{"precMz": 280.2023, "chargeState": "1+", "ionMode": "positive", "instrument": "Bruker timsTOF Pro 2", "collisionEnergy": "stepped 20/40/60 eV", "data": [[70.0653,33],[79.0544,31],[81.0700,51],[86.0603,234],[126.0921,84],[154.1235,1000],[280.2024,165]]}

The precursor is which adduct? [M+H]+
Which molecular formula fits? C15H25N3O2
Suggested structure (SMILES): CC(C)(C)c1nc(CN2CCOC(C3CCC3)C2)no1
